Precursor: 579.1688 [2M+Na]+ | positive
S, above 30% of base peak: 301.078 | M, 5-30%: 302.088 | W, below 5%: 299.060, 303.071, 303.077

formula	C14H15FN2OS
precursor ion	C28H30F2N4NaO2S2+
instrument	Bruker timsTOF Pro 2
collision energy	20 eV
ccs	221.8
